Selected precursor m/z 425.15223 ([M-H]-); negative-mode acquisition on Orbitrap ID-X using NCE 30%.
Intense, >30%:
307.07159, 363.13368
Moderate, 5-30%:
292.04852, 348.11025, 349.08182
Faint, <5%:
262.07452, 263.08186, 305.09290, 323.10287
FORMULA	C23H23FN2O5
SMILES	COc1ccc2c(c1)c(C(=O)Nc1cc(C(=O)OC(C)(C)C)ccc1F)cn2C(C)=O
NAME	CBP/p300-IN-1
